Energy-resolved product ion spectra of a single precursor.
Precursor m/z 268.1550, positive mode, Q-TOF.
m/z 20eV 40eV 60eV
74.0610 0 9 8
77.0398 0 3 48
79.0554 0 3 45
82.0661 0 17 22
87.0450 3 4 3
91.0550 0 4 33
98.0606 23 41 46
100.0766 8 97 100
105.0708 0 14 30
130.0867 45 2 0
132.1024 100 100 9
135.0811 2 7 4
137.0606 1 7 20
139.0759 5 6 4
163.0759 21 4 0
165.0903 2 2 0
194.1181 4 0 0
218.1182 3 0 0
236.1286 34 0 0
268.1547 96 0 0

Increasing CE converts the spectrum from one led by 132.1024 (C6H14NO2+) to one led by 100.0766 (C5H10NO+).
1. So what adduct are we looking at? [M+H]+
2. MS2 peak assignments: 236.1286 C13H18NO3+, 163.0759 C10H11O2+, 137.0606 C8H9O2+, 132.1024 C6H14NO2+, 130.0867 C6H12NO2+, 105.0708 C8H9+, 100.0766 C5H10NO+, 98.0606 C5H8NO+
3. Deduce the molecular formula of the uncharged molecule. C14H21NO4
4. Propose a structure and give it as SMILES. COCC(O)CN1CCOc2cc(OC)ccc2C1
